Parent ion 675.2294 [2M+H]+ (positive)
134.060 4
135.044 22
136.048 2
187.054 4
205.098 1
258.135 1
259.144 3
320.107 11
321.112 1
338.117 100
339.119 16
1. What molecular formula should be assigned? C15H19N3O4S
2. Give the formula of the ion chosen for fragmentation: C30H39N6O8S2+
3. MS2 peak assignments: 338.117 C15H20N3O4S+; 187.054 C7H11N2O2S+; 135.044 C8H7O2+; 134.060 C8H8NO+
4. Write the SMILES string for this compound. O=S(=O)(NCc1cccc(C(=O)O)c1)c1cn(C)c(C(C)C)n1
5. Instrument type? Bruker timsTOF Pro 2
6. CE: stepped 20/40/60 eV
7. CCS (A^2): 240.3
